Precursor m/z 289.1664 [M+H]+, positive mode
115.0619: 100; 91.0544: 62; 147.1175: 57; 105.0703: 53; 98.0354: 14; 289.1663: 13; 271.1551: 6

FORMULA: C15H20N4O2
PRECURSOR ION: C15H21N4O2+
FRAGMENTS: 147.1175 C11H15+, 115.0619 C3H7N4O+, 105.0703 C8H9+, 98.0354 C3H4N3O+, 91.0544 C7H7+
DIAGNOSTIC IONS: 91.0544 = benzyl/tropylium
SMILES: CC(C)CC(C(=O)NCc1n[nH]c(=O)[nH]1)c1ccccc1
NAME: 4-methyl-N-[(5-oxo-4,5-dihydro-1H-1,2,4-triazol-3-yl)methyl]-2-phenylpentanamide
INSTRUMENT: Bruker timsTOF Pro 2
COLLISION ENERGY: 20 eV
CCS: 175.0
